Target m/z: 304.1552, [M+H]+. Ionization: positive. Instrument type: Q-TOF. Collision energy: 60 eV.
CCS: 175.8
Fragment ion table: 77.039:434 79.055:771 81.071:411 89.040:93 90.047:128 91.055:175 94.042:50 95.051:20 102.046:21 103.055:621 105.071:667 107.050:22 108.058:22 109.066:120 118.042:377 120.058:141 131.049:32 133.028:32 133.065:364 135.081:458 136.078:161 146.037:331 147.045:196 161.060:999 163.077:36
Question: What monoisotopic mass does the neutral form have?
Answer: 303.1471
Question: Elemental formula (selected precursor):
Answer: C17H22NO4+
Question: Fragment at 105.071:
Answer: C8H9+
Question: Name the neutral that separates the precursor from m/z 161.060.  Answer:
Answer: C7H13NO2
Question: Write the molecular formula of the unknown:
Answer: C17H21NO4
Question: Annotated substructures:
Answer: amide; alcohol; methoxy; benzene ring; furan
Question: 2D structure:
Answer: COc1ccc2c(CC(=O)NC3CCC(O)CC3)coc2c1
